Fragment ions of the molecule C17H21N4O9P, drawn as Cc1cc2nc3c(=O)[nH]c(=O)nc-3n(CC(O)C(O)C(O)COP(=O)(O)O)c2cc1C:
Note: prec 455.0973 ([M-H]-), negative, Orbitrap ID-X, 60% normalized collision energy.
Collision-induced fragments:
major (> 30 %): m/z 78.9587,96.9693
moderate (5–30 %): m/z 41.9982,138.9798,212.0824
minor (≤ 5 %): m/z 198.0667,241.0724,255.0882
